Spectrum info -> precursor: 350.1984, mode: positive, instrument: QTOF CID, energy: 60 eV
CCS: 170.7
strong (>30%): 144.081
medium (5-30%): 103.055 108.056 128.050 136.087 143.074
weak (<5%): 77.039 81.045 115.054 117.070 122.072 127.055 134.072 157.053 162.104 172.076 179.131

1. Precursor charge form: [M+H]+
2. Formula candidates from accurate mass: C12H25ClFN9 (+1.6 ppm), C20H23N5O (+2.5 ppm), C19H28ClN3O (-2.8 ppm), C15H29FN3O3P (-5.5 ppm), C9H25F2N7O5 (+7.4 ppm); 27 CHNOPSFCl formulas within 10 ppm
3. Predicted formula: C20H23N5O
4. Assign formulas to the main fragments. 144.081 C10H10N+, 143.074 C10H9N+, 136.087 C7H10N3+, 128.050 C9H6N+, 122.072 C6H8N3+, 108.056 C5H6N3+, 77.039 C6H5+
5. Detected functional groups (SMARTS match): amide; benzene ring; indole
6. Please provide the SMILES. Cn1cc(CC(=O)N2CCCN(c3cccnn3)CC2)c2ccccc21
7. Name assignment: 2-(1-methyl-1H-indol-3-yl)-1-[4-(pyridazin-3-yl)-1,4-diazepan-1-yl]ethan-1-one
